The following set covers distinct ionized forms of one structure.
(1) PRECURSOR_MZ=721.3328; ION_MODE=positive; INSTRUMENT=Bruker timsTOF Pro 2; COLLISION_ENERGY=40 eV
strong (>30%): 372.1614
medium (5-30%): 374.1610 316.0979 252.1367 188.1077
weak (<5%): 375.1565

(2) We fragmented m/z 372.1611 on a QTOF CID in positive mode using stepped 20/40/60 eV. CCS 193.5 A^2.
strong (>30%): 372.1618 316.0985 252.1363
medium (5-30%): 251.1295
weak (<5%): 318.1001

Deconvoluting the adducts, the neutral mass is 349.1718 from 721.3328 as [2M+Na]+; 349.1719 from 372.1611 as [M+Na]+.
- Formula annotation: C19H27NO3S
- Assign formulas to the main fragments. from the [M+Na]+ precursor, 316.0985 C15H19NNaO3S+, 252.1363 C15H19NNaO+
- Can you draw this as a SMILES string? CC(C)(C)S(=O)(=O)Cc1cccc(NC(=O)CC2=CCCCC2)c1
